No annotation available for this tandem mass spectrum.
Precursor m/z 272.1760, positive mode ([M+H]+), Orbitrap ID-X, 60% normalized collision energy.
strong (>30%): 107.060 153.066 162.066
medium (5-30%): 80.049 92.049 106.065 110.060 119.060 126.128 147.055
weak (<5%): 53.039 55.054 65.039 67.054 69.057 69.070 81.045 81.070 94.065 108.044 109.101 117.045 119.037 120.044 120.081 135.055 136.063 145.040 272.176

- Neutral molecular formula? C16H21N3O
- Functional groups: amide; pyridine; imidazole
- Identify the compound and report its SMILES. C1(C)(C)CCC(NC(=O)c2ccc3cncn3c2)CC1
